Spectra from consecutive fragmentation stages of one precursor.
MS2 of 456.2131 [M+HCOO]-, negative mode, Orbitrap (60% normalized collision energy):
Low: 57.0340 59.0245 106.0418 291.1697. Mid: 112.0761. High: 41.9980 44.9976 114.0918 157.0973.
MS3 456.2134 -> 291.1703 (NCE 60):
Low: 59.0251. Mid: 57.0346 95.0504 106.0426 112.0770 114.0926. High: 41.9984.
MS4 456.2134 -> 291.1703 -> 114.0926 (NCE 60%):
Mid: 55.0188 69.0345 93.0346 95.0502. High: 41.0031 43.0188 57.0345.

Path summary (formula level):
C24H30N3O6- -(C8H7NO3)-> C16H23N2O3- -(C10H11NO2)-> C6H12NO-
Q: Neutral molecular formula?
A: C23H29N3O4
Q: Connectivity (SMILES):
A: COc1ccc(CCNC(=O)NC2CCCC(OC(=O)Nc3ccccc3)C2)cc1
